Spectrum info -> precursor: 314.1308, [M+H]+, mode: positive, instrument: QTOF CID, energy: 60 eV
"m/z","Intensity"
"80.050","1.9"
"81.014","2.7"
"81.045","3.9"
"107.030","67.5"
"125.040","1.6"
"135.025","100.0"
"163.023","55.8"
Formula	C17H16FN3O2
Fragments	135.025 C8H4FO+; 107.030 C7H4F+; 81.045 C4H5N2+
Groups	amide; benzene ring; piperidine; furan; pyrazole; aryl fluoride
Smiles	O=C(c1ccc(F)c2occc12)N1CCCCC1c1cn[nH]c1
